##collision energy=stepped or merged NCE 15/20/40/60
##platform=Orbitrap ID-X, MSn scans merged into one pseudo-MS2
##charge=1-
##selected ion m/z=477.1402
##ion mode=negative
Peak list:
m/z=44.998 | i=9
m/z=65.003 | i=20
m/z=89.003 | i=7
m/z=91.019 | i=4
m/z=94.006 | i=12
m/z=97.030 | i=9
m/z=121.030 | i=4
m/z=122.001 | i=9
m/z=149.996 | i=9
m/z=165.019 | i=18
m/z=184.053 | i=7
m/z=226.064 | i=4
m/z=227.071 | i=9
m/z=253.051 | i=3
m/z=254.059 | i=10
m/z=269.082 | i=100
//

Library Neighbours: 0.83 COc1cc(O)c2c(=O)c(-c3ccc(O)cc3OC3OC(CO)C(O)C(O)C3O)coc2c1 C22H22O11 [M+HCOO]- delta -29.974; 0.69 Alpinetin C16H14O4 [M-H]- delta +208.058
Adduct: [M+HCOO]-
Candidate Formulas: C22H24O9 (-0.1 ppm), C10H22ClF5N8O3 (-0.8 ppm), C23H23ClF2N2O2 (+0.9 ppm), C26H25ClN2S (-1.6 ppm), C16H25N4O8P (+2.3 ppm); 116 CHNOPSFCl formulas within 5 ppm
Formula: C22H24O9
Fragments: 269.082 C16H13O4-, 165.019 C8H5O4-, 65.003 C4HO-
Smiles: COc1cc(OC2OC(CO)C(O)C(O)C2O)cc2c1C(=O)CC(c1ccccc1)O2
Name: 5-MethoxyPinocembroside
